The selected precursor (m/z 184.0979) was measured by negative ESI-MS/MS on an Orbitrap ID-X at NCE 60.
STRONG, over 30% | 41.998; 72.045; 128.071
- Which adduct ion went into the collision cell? [M-H]-
- Composition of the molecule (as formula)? C9H15NO3
- Marker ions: 41.998 = cyanate
- Give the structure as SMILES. CCC(=O)NC1CCC(C(=O)O)C1
